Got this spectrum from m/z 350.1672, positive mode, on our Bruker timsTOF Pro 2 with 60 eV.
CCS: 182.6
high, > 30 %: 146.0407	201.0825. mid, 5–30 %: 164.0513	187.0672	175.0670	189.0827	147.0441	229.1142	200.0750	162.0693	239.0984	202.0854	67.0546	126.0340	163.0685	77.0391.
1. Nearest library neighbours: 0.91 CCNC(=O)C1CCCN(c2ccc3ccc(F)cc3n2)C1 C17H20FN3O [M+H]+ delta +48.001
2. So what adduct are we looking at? [M+H]+
3. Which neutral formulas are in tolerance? C21H20FN3O (+2.5 ppm), C14H28N3O3PS (+2.9 ppm), C16H26F2NO3P (-5.5 ppm), C10H22F3N5O5 (+7.5 ppm), C11H24N7O4P (-8.1 ppm); 50 CHNOPSFCl formulas within 10 ppm
4. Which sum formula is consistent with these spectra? C21H20FN3O
5. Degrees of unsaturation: 13
6. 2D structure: O=C(Nc1ccccc1)C1CCCN(c2ccc3ccc(F)cc3n2)C1
